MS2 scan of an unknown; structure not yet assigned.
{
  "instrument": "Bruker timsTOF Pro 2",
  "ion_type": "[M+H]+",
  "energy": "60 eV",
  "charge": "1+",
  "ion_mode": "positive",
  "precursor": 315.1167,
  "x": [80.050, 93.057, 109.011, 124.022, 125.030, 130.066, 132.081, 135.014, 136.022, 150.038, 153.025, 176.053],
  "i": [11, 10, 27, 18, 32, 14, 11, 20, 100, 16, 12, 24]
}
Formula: C17H18N2O2S
Groups: amide, aniline nitrogen, benzene ring
Smiles: O=C(CN1CCCS(=O)c2ccccc21)Nc1ccccc1
Name: 2-(1-oxo-2,3,4,5-tetrahydro-1lambda4,5-benzothiazepin-5-yl)-N-phenylacetamide
